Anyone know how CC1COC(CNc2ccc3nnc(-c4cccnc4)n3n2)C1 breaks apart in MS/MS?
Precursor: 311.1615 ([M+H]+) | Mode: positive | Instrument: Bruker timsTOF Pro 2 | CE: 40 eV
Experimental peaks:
Masse 213.0887 Int. 1.00 [C10H9N6+]
Masse 311.1620 Int. 0.93 [C16H19N6O+]
Masse 198.0779 Int. 0.64 [C10H8N5+]
Masse 225.0888 Int. 0.43 [C11H9N6+]
Masse 81.0704 Int. 0.21 [C6H9+]
Masse 251.1039 Int. 0.16 [C13H11N6+]
Masse 212.0807 Int. 0.12
Masse 239.1045 Int. 0.10 [C12H11N6+]
CCS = 177.5
